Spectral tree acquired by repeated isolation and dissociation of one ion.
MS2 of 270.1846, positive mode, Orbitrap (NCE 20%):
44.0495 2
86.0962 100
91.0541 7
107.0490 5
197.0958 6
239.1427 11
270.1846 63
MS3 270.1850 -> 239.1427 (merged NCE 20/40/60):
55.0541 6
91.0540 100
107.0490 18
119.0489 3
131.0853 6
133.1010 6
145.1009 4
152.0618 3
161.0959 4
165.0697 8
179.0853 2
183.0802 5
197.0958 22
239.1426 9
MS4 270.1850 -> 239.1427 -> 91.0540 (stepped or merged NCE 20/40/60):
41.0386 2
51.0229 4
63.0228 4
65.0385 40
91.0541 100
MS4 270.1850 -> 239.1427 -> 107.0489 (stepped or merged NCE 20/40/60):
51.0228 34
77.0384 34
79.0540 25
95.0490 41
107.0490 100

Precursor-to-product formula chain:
C18H24NO+ -(CH5N)-> C17H19O+ -(C10H12O)-> C7H7+
C18H24NO+ -(CH5N)-> C17H19O+ -(C10H12)-> C7H7O+
Adduct	[M+H]+
Formula	C18H23NO
Class	Benzene and substituted derivatives / Diphenylmethanes
Name	Bifemelane
Smiles	CNCCCCOc1ccccc1Cc1ccccc1
